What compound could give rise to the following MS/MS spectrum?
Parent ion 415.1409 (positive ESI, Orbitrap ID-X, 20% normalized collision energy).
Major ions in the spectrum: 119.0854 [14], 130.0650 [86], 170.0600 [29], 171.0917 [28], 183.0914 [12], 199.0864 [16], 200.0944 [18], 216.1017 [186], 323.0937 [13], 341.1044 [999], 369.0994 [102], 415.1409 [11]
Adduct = [M+H]+
Neutral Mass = 414.1346
Formula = C22H23ClN2O4
Smiles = CCOC(=O)C(Cc1c[nH]c2ccccc12)NC(=O)COc1ccc(Cl)c(C)c1
